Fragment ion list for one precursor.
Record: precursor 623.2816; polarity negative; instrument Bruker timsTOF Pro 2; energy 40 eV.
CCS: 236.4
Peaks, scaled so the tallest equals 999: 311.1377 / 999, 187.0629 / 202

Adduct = [2M-H]-
Precursor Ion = C28H31N16O2-
Formula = C14H16N8O
Groups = amide; pyridine; pyrazole
Name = 6-(1H-pyrazol-1-yl)-N-[1-(1H-1,2,3,4-tetrazol-5-yl)butyl]pyridine-2-carboxamide
Smiles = CCCC(NC(=O)c1cccc(-n2cccn2)n1)c1nnn[nH]1
